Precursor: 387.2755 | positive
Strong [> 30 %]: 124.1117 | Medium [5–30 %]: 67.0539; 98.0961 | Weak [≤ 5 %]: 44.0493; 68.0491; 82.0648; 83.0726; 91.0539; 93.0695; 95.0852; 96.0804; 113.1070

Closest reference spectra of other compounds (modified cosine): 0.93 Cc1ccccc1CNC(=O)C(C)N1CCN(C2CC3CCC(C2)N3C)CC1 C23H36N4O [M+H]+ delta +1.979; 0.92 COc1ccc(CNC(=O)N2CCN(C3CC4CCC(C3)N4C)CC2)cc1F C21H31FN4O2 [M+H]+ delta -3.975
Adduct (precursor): [M+H]+
Identify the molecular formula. C22H34N4O2
Rings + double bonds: 8
Which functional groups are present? methoxy, tertiary amine, urea, benzene ring, piperidine, piperazine, pyrrolidine
Identify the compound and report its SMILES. COc1cccc(CCNC(=O)N2CCN(C3CC4CCC(C3)N4C)CC2)c1
What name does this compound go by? N-[2-(3-methoxyphenyl)ethyl]-4-{8-methyl-8-azabicyclo[3.2.1]octan-3-yl}piperazine-1-carboxamide
Which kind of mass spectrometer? Orbitrap ID-X
Energy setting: NCE 60
